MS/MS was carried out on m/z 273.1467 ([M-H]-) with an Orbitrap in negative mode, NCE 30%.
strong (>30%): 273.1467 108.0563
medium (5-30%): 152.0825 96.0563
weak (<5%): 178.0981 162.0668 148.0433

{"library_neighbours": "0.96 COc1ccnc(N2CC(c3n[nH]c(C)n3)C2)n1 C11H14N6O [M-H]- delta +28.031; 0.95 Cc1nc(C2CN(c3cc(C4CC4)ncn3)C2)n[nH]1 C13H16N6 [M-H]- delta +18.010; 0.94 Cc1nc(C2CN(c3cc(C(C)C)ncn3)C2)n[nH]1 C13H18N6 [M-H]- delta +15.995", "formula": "C13H18N6O", "groups": "methoxy, pyrimidine", "smiles": "COCc1nc(C)cc(N2CC(c3n[nH]c(C)n3)C2)n1"}
